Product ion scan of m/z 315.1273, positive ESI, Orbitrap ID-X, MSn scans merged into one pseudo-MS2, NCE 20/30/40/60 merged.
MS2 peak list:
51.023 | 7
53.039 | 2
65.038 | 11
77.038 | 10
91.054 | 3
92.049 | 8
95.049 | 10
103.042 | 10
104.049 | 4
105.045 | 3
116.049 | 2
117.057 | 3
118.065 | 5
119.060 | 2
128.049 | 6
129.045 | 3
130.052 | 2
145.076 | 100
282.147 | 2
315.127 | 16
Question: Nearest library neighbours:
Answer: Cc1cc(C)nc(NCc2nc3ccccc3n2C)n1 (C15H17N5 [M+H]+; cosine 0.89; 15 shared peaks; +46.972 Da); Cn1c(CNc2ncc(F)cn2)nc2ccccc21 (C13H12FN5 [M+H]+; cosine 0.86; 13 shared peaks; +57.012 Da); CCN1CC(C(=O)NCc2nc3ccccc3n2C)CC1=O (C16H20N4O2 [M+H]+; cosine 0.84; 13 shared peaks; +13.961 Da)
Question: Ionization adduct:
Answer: [M+H]+
Question: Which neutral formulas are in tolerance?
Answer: C16H18N4OS (-0.3 ppm), C13H24F2O2S2 (+4.6 ppm), C11H13F3N8 (-4.8 ppm), C14H25Cl2FO2 (-4.9 ppm); 23 CHNOPSFCl formulas within 5 ppm
Question: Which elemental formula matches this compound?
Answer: C16H18N4OS
Question: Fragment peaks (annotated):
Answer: 145.076 C9H9N2+; 128.049 C9H6N+; 77.038 C6H5+
Question: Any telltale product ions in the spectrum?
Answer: 77.038 = phenyl
Question: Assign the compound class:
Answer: Organoheterocyclic compounds > Benzimidazoles
Question: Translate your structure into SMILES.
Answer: [nH]1c(CCC)cc(=O)nc1SCc1nc2ccccc2n1C
